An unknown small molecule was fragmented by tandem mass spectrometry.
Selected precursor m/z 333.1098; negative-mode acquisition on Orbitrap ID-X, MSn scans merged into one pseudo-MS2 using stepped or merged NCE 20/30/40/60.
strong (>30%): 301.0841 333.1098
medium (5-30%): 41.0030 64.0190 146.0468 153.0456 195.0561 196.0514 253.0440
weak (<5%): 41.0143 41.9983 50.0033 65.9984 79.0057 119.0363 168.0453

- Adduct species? [M-H]-
- From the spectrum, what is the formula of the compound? C17H14N6O2
- Proposed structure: COc1ccc2nnc(CNC(=O)c3ccc4ncccc4c3)n2n1
